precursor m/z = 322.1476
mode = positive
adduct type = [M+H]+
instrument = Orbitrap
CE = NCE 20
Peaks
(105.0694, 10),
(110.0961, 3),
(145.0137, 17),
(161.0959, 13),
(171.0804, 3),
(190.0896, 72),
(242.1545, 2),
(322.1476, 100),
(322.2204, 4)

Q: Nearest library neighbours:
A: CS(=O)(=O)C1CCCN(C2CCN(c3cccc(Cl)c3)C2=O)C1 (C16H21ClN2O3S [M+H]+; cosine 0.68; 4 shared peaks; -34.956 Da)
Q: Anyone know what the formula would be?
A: C17H23NO3S
